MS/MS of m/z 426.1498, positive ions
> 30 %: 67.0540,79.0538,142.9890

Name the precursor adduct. [M+H]+. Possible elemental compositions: C21H28ClNO4S (-0.5 ppm), C20H26ClFN3O2P (-2.3 ppm), C14H25ClF5N5S (-3.3 ppm); 90 CHNOPSFCl formulas within 5 ppm. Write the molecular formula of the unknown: C21H28ClNO4S. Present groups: sulfonamide, benzene ring, aryl chloride. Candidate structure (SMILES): O=S(=O)(c1cc(Cl)ccc1OCC1CCC1)N1CC2(CCOCC2)C1C1CC1. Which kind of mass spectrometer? Orbitrap ID-X. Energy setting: NCE 60.
